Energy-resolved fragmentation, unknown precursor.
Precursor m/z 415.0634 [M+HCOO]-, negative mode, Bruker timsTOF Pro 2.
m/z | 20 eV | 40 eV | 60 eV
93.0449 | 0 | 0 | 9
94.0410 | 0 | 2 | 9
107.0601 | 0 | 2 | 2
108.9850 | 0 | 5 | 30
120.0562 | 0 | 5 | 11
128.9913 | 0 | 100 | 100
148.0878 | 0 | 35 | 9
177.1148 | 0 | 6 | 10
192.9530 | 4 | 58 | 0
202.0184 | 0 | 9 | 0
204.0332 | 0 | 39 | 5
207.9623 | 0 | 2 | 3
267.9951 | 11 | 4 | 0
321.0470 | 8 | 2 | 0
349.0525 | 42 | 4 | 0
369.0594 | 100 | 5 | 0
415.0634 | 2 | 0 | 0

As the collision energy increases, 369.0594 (C15H15ClFN4O2S-) gives way to 128.9913 (C6H3ClF-) as the dominant ion.
1. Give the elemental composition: C15H16ClFN4O2S
2. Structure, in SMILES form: O=S(=O)(c1ccc(Cl)cc1F)N1CCC(Nc2cccnn2)CC1
